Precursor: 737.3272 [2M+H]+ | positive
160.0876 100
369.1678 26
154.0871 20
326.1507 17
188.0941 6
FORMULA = C18H20N6O3
FRAGMENTS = 369.1678 C18H21N6O3+; 188.0941 C9H10N5+; 154.0871 C8H12NO2+
SMILES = c1ccc(-n2nnnc2C)cc1NCC(=O)Nc1cc(OC)ccc1OC
INSTRUMENT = Bruker timsTOF Pro 2
COLLISION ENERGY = 40 eV
CCS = 250.3
